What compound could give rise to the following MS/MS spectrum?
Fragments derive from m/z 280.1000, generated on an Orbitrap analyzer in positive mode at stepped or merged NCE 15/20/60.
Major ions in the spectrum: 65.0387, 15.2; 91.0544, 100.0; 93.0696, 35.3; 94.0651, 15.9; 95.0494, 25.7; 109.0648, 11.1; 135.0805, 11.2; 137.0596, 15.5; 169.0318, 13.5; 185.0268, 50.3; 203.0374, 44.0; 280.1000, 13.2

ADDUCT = [M+H-H2O]+
FORMULA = C14H19NO4S
GROUPS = alcohol; methoxy; sulfonamide; benzene ring
NAME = 3-cyclopropyl-1-(2-methoxy-5-methylbenzenesulfonyl)azetidin-3-ol
SMILES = COc1ccc(C)cc1S(=O)(=O)N1CC(O)(C2CC2)C1
